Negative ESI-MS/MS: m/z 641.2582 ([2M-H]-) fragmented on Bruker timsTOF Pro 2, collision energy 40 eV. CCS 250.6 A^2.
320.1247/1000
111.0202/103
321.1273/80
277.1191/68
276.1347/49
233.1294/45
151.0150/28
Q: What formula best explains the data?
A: C15H19N3O5
Q: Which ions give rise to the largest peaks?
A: 320.1247 C15H18N3O5-, 276.1347 C14H18N3O3-, 111.0202 C4H3N2O2-
Q: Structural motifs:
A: carboxylic acid, amide, pyrrolidine, pyrimidine
Q: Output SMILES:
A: O=C(Cn1ccc(=O)[nH]c1=O)N1C(C(=O)O)CC2CCCCC21
